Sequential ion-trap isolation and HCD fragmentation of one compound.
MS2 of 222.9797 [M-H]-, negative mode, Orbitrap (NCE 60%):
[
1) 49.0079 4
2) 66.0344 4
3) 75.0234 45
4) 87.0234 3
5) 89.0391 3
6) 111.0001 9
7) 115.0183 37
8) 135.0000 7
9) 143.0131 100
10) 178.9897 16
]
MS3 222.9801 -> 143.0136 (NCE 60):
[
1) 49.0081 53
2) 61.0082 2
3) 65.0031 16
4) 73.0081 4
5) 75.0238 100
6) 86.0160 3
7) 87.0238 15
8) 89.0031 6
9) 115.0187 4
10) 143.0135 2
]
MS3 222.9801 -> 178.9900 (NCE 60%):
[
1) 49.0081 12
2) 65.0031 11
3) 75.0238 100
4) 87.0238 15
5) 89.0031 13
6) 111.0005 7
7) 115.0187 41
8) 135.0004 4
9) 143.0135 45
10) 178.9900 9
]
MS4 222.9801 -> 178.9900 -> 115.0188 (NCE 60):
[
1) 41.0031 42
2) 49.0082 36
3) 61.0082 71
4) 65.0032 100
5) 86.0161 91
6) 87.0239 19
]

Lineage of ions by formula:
C10H4ClO4- -(CHClO2)-> C9H3O2-
C10H4ClO4- -(CO2)-> C9H4ClO2- -(CHClO)-> C8H3O-
Formula: C10H5ClO4
Smiles: O=C(O)c1cc(=O)c2ccc(Cl)cc2o1
